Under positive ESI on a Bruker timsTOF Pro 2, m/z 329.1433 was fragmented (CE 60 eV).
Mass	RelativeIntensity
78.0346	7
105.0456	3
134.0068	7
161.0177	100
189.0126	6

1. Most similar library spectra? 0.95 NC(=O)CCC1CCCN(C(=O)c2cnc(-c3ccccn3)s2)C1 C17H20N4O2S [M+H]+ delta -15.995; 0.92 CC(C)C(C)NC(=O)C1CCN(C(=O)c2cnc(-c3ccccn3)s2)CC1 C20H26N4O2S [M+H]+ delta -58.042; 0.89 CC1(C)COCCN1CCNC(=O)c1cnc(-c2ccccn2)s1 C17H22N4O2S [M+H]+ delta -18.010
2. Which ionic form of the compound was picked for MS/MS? [M+H]+
3. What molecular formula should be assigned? C17H20N4OS
4. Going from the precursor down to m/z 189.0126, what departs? C8H16N2
5. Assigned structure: n1cc(C(=O)N2CCN3CCCCC3C2)sc1-c1ccccn1
6. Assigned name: 2-(5-{octahydro-1H-pyrido[1,2-a]pyrazine-2-carbonyl}-1,3-thiazol-2-yl)pyridine
